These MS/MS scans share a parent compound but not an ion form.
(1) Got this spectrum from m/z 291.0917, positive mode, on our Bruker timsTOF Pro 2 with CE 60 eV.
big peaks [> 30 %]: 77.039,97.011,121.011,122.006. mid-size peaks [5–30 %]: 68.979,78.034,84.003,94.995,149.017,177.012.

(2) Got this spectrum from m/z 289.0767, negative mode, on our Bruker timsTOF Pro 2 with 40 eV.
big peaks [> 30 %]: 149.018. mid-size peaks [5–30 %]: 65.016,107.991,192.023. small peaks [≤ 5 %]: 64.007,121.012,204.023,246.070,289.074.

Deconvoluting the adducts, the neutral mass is 290.0844 from 291.0917 as [M+H]+; 290.0840 from 289.0767 as [M-H]-.
Elemental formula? C13H14N4O2S. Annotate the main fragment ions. from the [M+H]+ precursor, 177.012 C8H5N2OS+; 149.017 C7H5N2S+; 84.003 C4H4S+; 78.034 C5H4N+. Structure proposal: NC(=O)C1CCN(C(=O)c2cc(-c3cccs3)[nH]n2)C1.
